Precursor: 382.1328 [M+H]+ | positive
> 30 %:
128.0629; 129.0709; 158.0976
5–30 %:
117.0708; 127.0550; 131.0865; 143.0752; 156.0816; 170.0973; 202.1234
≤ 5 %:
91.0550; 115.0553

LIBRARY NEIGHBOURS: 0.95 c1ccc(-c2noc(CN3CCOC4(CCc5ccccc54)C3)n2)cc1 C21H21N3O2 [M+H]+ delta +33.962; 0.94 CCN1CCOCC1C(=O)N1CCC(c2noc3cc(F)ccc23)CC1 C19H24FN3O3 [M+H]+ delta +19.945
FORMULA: C21H20ClN3O2
FRAGMENTS: 158.0976 C11H12N+, 156.0816 C11H10N+, 143.0752 C10H9N+, 131.0865 C10H11+, 129.0709 C10H9+, 128.0629 C10H8+, 127.0550 C10H7+, 117.0708 C9H9+
DIAGNOSTIC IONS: 91.0550 = benzyl/tropylium
GROUPS: tertiary amine, benzene ring, morpholine, aryl chloride
SMILES: Clc1ccc(-c2noc(CN3CCOC4(CCc5ccccc54)C3)n2)cc1
INSTRUMENT: Bruker timsTOF Pro 2
COLLISION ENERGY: 60 eV
CCS: 195.9
